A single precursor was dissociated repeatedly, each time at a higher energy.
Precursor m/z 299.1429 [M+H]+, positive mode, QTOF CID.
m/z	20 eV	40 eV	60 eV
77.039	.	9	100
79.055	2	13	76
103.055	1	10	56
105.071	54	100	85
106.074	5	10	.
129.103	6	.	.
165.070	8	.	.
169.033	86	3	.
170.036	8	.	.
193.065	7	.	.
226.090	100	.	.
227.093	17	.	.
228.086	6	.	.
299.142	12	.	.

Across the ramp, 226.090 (C11H16NO2S+) is the base peak at the low end and 77.039 (C6H5+) at the high end.
Annotated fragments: 226.090 C11H16NO2S+; 169.033 C8H9O2S+; 105.071 C8H9+; 103.055 C8H7+; 77.039 C6H5+. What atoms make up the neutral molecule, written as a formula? C14H22N2O3S. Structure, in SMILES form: CCNC(=O)CN(CC)S(=O)(=O)c1ccc(C)cc1C.
